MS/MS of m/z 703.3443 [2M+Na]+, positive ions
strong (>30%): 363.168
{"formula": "C20H24N2O3", "fragments": "363.168 C20H24N2NaO3+", "instrument": "Bruker timsTOF Pro 2", "collision_energy": "20/40/60 eV combined", "ccs": "264.3"}
